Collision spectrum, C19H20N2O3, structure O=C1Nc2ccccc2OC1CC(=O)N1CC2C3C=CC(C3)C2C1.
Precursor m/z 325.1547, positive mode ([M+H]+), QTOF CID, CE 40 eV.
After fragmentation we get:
minor (≤ 5 %): [70.0654 [C4H8N+]]
moderate (5–30 %): [259.1090 [C14H15N2O3+]]
major (> 30 %): [120.0452 [C7H6NO+] 136.1128 [C9H14N+] 148.0400 [C8H6NO2+] 190.0507 [C10H8NO3+]]
